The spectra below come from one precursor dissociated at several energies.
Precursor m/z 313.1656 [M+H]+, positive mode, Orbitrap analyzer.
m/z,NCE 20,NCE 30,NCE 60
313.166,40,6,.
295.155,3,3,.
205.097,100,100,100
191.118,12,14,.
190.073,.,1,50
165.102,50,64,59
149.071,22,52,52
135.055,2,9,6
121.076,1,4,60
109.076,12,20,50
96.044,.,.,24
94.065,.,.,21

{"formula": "C17H20N4O2", "smiles": "COc1cnc2c(c1)CCCN2C(=O)C1CC1c1ccnn1C"}
